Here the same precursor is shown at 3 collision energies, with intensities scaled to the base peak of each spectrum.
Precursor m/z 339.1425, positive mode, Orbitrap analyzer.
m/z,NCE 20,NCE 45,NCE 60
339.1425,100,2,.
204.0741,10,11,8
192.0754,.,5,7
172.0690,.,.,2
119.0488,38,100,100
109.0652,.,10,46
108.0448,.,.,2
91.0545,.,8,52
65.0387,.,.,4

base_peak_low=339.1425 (C16H18F3N4O+); base_peak_high=119.0488 (C8H7O+)
Fragmented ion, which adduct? [M+H]+. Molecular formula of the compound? C16H17F3N4O. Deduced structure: FC(F)(F)C1CCn2c(CNC(=O)c3cccc(C)c3)nnc2C1.
